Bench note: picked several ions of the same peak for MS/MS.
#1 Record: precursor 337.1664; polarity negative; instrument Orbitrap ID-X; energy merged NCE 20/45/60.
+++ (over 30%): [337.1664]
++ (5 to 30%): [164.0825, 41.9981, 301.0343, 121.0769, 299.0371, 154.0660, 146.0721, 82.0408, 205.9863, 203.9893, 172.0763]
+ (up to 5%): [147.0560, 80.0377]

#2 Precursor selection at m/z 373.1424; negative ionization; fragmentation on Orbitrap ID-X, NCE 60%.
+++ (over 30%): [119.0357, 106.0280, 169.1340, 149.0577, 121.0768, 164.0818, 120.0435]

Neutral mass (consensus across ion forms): 338.1737 from 337.1664 as [M-H]-; 338.1730 from 373.1424 as [M+Cl]-
{"formula": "C19H22N4O2", "fragments": "from the [M+Cl]- precursor, 164.0818 C8H10N3O-; 121.0768 C7H9N2-", "smiles": "O=C(NC(CO)Cc1c[nH]c2ccccc12)C1CCc2nccn2C1"}
